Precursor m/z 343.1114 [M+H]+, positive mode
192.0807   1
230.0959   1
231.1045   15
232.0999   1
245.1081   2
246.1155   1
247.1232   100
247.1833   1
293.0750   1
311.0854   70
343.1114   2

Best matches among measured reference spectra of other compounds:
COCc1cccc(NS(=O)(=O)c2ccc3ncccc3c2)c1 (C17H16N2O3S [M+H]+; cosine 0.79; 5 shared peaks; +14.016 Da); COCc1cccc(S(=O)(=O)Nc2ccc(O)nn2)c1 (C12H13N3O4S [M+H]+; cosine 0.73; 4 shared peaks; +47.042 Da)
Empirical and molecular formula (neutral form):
C18H18N2O3S
Key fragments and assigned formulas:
311.0854 C17H15N2O2S+
Proposed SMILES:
n1cc(C)cc2cccc(S(=O)(=O)Nc3ccccc3COC)c12
Which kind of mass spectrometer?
Orbitrap ID-X
Energy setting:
NCE 20
